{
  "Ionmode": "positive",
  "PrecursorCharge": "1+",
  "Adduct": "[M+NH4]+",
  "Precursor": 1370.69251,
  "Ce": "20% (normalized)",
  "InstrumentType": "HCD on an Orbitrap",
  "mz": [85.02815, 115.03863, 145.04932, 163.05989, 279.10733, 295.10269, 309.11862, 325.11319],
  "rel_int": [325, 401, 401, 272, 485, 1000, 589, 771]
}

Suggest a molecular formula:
C64H104O30
Which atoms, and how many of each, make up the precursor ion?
C64H108NO30+
Assign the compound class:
Prenol lipids / Terpene glycosides
Give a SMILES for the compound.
OC1C(O)C(OC2CCC3(C)C(CCC4(C)C3CC=C3C5CC(C)(C)CCC5(C(=O)OC5OC(CO)C(OC6OCC(OC7OCC(O)C(O)C7O)C(O)C6O)C(O)C5O)CCC34C)C2(C)C)OC(C)C1OC1OC(CO)C(O)C(OC2OC(CO)C(O)C(O)C2O)C1O
